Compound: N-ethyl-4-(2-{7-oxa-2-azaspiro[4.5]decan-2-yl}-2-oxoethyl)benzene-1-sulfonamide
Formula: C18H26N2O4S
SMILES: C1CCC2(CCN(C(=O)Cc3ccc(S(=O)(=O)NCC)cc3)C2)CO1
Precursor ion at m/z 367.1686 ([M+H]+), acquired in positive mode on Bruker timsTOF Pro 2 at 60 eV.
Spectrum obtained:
91.055:21 96.082:14 106.066:29 119.073:11 124.113:8 134.097:100 142.123:9 258.150:14
